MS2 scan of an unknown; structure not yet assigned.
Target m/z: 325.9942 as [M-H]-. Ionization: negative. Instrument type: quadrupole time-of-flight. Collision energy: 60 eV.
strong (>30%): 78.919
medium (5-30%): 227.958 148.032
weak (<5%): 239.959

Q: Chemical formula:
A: C12H11BrFN3O2
Q: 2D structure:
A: O=C(CC1COC1)Nc1nc2cc(Br)c(F)cc2[nH]1
